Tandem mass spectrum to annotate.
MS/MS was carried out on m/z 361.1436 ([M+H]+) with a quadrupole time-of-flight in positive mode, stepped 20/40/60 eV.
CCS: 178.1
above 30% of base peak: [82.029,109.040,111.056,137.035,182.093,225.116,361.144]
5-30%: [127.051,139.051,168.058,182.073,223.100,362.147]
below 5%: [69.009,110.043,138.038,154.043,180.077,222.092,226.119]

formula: C18H21ClN4O2
smiles: Cc1c(Cl)cccc1N1CCCN(C(=O)Cn2cccnc2=O)CC1
